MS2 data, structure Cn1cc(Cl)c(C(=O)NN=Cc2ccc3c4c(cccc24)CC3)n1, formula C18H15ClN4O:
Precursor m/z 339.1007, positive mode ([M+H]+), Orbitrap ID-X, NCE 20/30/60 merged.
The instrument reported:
m/z  Relative  Annotation
143.0005  100  C5H4ClN2O+
152.0618  18  C12H8+
153.0697  37  C12H9+
160.0272  66  C5H7ClN3O+
180.0808  98  C13H10N+
181.0760  23  C12H9N2+
339.1008  93  C18H16ClN4O+
